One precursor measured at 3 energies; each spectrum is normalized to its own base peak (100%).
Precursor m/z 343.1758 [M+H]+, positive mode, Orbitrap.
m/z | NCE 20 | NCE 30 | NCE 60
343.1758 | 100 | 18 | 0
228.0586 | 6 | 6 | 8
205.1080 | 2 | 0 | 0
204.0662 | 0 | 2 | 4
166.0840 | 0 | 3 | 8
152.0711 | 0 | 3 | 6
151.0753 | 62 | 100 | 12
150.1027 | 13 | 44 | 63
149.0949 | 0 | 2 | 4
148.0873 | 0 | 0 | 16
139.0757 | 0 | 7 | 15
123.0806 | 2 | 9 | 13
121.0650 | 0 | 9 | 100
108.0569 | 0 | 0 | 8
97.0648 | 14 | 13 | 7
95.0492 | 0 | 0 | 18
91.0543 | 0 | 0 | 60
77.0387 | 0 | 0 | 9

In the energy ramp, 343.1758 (C18H23N4O3+) starts as the base peak and 121.0650 (C8H9O+) ends as it.
fragments: 151.0753 C9H11O2+; 150.1027 C8H12N3+; 148.0873 C8H10N3+; 139.0757 C8H11O2+; 123.0806 C8H11O+; 121.0650 C8H9O+; 97.0648 C6H9O+; 95.0492 C6H7O+
formula: C18H22N4O3
smiles: COc1ccc(OC)c(CNC(=O)c2ccnc(N3CCCC3)n2)c1
